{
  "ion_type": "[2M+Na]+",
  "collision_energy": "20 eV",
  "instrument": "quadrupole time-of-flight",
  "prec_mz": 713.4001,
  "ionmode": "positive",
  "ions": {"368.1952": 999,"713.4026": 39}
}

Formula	C19H27N3O3
Fragments	368.1952 C19H27N3NaO3+
